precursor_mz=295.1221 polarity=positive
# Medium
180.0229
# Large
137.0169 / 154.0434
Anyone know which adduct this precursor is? [M+H]+. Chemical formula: C13H18N4O2S. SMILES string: O=C(NCc1cn2ccsc2n1)NC1CCC(O)CC1. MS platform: Orbitrap ID-X. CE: 30% (normalized).
